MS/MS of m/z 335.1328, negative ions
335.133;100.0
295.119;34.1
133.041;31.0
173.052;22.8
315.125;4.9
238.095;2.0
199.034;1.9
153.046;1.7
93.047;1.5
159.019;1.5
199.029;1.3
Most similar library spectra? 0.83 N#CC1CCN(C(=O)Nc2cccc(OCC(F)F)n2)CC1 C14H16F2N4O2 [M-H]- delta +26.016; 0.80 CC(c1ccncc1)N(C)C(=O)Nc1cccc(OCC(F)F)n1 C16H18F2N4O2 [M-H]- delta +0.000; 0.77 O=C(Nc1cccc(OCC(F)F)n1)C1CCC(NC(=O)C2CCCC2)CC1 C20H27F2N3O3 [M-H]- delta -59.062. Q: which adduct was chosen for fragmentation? [M-H]-. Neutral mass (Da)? 336.1398. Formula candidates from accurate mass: C16H18F2N4O2 (+0.9 ppm), C15H23ClF2N2O2 (-4.6 ppm), C11H18F6N4O (+4.7 ppm), C9H23F3N6S2 (+6.9 ppm); 58 CHNOPSFCl formulas within 10 ppm. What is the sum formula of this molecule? C16H18F2N4O2. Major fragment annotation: 315.125 C16H16FN4O2-; 295.119 C16H15N4O2-; 133.041 C7H5N2O-. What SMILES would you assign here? CC(c1cccnc1)N(C)C(=O)Nc1cccc(OCC(F)F)n1. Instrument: Bruker timsTOF Pro 2. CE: 20 eV. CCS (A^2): 180.1.
